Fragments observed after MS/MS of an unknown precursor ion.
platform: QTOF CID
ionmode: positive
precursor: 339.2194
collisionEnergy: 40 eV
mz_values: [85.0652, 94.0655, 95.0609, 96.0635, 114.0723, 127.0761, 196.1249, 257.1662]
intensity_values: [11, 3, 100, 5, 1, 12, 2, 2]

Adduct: [M+H]+
Formula: C17H27FN4O2
Smiles: COCCC1(C(=O)NCC2CC(F)CN2Cc2nccn2C)CC1
